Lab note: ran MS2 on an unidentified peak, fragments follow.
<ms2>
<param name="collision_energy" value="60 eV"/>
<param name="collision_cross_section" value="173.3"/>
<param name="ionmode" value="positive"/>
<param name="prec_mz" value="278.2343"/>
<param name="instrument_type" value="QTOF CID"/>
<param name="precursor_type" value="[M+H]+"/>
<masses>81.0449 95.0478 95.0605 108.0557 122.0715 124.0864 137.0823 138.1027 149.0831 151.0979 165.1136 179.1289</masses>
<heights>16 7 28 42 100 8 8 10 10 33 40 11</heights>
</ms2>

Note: [M+H]+ assumed; M = 278.2343 - 1.0073 = 277.2270 Da.
There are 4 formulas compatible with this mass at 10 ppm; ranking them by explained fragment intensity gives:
C15H27N5 +1.4 ppm, 97%
C12H28FN5O -2.8 ppm, 3%
C14H32ClN3 -5.2 ppm, 0%
C14H31NO4 +6.2 ppm, 0%
Of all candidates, C15H27N5 explains the product ions best (+1.4 ppm, RDBE 5).
Going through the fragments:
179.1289 C9H15N4+, loss of C6H13N
165.1136 C8H13N4+, loss of C7H15N
151.0979 C7H11N4+, loss of C8H17N
149.0831 C7H9N4+, loss of C8H19N
137.0823 C6H9N4+, loss of C9H19N
124.0864 C6H10N3+, loss of C9H18N2
122.0715 C6H8N3+, loss of C9H20N2
108.0557 C5H6N3+, loss of C10H22N2
81.0449 C4H5N2+, loss of C11H23N3
In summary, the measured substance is CCC(C)(C)N1CCN(c2ccnc(N(C)C)n2)CC1, of composition C15H27N5.
Be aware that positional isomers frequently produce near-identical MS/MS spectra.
